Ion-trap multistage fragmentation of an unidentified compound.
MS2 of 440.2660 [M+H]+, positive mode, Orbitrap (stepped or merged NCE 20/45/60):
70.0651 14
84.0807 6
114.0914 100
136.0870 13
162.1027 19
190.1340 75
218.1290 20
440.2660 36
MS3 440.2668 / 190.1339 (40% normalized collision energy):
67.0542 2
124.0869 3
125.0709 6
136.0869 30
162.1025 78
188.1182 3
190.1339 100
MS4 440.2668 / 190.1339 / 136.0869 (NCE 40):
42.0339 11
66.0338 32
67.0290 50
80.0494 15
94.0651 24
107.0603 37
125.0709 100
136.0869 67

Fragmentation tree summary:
C24H34N5O3+, minus C13H18N2O3 gives C11H16N3+, minus C4H6 gives C7H10N3+
Formula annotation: C24H33N5O3. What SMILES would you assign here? Cc1cc(C)nc(N2CCCC(C(=O)Nc3ccccc3OCCN3CCOCC3)C2)n1. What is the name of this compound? EiM08-38574.
